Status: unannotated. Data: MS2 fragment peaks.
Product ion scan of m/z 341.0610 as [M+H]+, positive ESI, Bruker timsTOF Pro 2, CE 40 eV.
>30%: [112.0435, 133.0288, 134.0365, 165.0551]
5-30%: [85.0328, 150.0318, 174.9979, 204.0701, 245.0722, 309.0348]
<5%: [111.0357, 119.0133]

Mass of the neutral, [M+H]+ basis: 341.0610 - 1.0073 = 340.0537 Da
120 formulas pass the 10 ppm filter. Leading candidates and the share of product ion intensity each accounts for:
C12H7F3N6O3 +1.6 ppm, 100%
C9H8F4N6O4 -1.7 ppm, 100%
C14H13FN2O5S +2.4 ppm, 100%
Spectrum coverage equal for C14H13FN2O5S and C12H7F3N6O3. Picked C14H13FN2O5S, +2.4 ppm, RDBE 9.
Sub-formulas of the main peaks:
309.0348 C13H10FN2O4S+, loss of methanol (CH4O)
174.9979 C5H4FN2O2S+, loss of C9H10O3
165.0551 C9H9O3+, loss of C5H5FN2O2S
134.0365 C8H6O2+, loss of C6H8FN2O3S
133.0288 C8H5O2+, loss of C6H9FN2O3S
119.0133 C7H3O2+, loss of C7H11FN2O3S
111.0357 C5H4FN2+, loss of C9H10O5S
What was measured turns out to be COC(=O)c1ccc(S(=O)(=O)Nc2ccncc2F)cc1OC, i.e. C14H13FN2O5S.
Remember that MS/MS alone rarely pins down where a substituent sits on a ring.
